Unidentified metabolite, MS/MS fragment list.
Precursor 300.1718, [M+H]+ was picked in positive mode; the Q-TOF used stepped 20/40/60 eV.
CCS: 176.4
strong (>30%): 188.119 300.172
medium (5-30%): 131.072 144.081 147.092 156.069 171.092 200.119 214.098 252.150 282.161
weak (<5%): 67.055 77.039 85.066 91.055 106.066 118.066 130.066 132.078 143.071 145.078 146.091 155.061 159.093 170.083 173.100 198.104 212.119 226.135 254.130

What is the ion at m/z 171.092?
C11H11N2+
NEUTRAL_LOSSES:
H2O (water) to 282.161
Formula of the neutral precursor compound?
C17H21N3O2
Which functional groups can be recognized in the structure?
amide, benzene ring, pyrazole
Any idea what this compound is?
N-[5-methyl-1-(4-methylphenyl)-1H-pyrazol-3-yl]oxane-3-carboxamide
SMILES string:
Cc1ccc(-n2nc(NC(=O)C3CCCOC3)cc2C)cc1
